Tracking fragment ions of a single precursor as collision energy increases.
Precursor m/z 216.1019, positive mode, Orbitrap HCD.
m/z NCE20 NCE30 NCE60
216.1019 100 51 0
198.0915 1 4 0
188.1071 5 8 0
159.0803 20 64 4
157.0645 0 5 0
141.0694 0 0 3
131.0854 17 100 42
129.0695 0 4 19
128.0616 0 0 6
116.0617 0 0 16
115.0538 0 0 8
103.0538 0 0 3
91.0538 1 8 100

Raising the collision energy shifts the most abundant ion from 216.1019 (C13H14NO2+) to 91.0538 (C7H7+).
Which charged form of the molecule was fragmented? [M+H-H2O]+
Which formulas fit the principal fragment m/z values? 159.0803 C11H11O+; 131.0854 C10H11+; 129.0695 C10H9+; 116.0617 C9H8+; 91.0538 C7H7+
Formula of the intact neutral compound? C13H15NO3
Annotation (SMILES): CN1CCC(Cc2ccccc2)(C(=O)O)C1=O
